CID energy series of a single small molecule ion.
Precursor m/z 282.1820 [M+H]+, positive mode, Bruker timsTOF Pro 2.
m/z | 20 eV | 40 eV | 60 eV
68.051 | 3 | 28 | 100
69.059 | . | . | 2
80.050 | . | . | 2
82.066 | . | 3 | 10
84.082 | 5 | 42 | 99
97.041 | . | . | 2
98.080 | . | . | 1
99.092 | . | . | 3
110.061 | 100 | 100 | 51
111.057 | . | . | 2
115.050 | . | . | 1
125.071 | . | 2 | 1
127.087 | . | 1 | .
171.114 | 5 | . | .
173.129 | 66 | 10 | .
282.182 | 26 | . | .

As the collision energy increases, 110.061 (C6H8NO+) gives way to 68.051 (C4H6N+) as the dominant ion.
Question: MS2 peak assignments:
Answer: 173.129 C8H17N2O2+; 110.061 C6H8NO+; 84.082 C5H10N+; 82.066 C5H8N+; 68.051 C4H6N+
Question: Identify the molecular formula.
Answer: C14H23N3O3
Question: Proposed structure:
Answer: CCOC(=O)NC1CCCN(Cc2c(C)noc2C)C1
